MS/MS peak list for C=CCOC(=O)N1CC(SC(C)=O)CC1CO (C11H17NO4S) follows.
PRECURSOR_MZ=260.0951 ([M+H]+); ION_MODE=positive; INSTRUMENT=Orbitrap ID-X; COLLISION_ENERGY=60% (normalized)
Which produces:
m/z (Th)	Int.
160.0424	24
117.9953	5
116.0525	9
100.0751	3
99.0259	100
86.0234	4
82.0648	30
80.0491	13
79.0209	6
74.0055	72
73.0103	10
68.0490	6
67.0413	3
65.0382	29
60.0441	3
56.0492	4
55.0540	10
44.9791	3
43.0177	30
41.0384	19
